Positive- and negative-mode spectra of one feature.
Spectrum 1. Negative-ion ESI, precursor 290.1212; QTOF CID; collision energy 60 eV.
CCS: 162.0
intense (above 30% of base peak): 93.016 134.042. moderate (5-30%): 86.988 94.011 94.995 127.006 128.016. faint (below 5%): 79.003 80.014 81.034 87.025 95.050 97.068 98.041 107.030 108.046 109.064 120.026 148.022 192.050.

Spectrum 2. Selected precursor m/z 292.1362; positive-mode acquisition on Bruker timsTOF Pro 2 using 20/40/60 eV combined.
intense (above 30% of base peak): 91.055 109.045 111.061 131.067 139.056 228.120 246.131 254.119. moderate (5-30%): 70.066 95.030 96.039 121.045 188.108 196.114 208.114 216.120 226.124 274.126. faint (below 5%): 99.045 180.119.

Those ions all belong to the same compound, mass 291.1285 from 290.1212 as [M-H]-; 291.1289 from 292.1362 as [M+H]+.
1. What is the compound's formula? C13H19F2NO4
2. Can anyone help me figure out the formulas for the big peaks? from the [M-H]- precursor, 134.042 C5H6F2NO-, 128.016 C5H3FNO2-, 94.011 C2H2F2NO-, 93.016 C3H3F2O-, 86.988 C3FO2-
3. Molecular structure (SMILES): CC1(NC(=O)C(F)(F)C2(O)CCCCC2)CCOC1=O
